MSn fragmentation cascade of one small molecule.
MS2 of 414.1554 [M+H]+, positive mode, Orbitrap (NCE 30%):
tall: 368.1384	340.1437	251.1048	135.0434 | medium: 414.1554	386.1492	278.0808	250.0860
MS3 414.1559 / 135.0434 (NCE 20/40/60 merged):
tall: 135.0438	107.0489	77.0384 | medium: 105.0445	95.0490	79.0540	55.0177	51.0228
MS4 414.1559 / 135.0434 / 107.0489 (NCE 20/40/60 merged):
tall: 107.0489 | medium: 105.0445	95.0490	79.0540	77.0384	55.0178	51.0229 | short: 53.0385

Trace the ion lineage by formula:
C23H20N5O3+, minus C15H13N5O gives C8H7O2+, minus CO gives C7H7O+
{"formula": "C23H19N5O3", "smiles": "O=C(O)c1ccc(Cn2cc(-c3ccc(C(=O)NCc4cccnc4)cc3)nn2)cc1"}
